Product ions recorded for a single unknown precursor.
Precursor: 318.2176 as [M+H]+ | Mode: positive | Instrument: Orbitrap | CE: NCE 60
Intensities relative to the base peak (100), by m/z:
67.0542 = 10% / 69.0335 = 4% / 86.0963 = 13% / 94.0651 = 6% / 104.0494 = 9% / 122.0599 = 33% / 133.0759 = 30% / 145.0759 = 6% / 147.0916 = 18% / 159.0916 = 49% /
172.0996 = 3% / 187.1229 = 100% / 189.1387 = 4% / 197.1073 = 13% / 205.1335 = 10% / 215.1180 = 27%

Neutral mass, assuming [M+H]+: 318.2176 - 1.0073 = 317.2103 Da.
Mass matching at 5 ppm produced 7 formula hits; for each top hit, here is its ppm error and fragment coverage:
C18H27N3O2 0.0 ppm, 96%
C8H25F2N9O2 +1.2 ppm, 57%
C13H28ClN7 +2.7 ppm, 20%
C15H28FN3O3 -3.6 ppm, 10%
C11H24FN9O +4.9 ppm, 67%
best_formula=C18H27N3O2 ppm_error=0.0 rdbe=7
With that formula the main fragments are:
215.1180 C13H15N2O+, loss of C5H13NO
187.1229 C12H15N2+, loss of C6H13NO2
159.0916 C10H11N2+, loss of C8H17NO2
133.0759 C8H9N2+, loss of C10H19NO2
122.0599 C7H8NO+, loss of C11H20N2O
Putative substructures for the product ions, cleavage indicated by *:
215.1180 *C(=O)C1CCN(c2cccc(C(*)C)n2)CC1
187.1229 *C1CCN(c2cccc(C(*)C)n2)CC1
159.0916 *c1cccc(N2CCC(*)CC2)n1
122.0599 *c1cccc(C(C)O)n1
Annotation: CC(O)c1cccc(N2CCC(C(=O)N3CCCCC3)CC2)n1, C18H27N3O2
